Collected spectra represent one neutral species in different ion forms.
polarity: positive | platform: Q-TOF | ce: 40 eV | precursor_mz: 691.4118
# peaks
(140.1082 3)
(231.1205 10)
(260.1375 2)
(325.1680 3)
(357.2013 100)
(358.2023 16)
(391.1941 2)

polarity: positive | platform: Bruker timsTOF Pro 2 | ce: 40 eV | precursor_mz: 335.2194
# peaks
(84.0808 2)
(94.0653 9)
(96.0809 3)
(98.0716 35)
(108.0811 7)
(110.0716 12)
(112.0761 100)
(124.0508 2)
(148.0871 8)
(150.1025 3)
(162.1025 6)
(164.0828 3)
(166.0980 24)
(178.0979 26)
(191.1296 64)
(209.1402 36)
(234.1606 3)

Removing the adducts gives 334.2113 from 691.4118 as [2M+Na]+; 334.2121 from 335.2194 as [M+H]+.
1. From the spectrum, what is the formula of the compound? C16H26N6O2
2. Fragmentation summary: from the [2M+Na]+ precursor, 357.2013 C16H26N6NaO2+
3. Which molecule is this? 1-[(3-tert-butyl-1,2,4-oxadiazol-5-yl)methyl]-3-[(4-methyl-4H-1,2,4-triazol-3-yl)methyl]piperidin-3-ol
4. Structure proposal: Cn1cnnc1CC1(O)CCCN(Cc2nc(C(C)(C)C)no2)C1
